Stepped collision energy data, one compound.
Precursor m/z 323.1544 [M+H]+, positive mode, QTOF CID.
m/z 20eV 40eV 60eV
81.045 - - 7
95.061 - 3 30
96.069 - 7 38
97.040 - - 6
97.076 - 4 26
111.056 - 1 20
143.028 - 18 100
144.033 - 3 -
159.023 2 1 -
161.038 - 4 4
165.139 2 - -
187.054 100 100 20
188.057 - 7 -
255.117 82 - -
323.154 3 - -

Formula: C15H22N4O2S
Smiles: Cc1nc(S(=O)(=O)CCn2cccn2)n(C2CCCC2)c1C
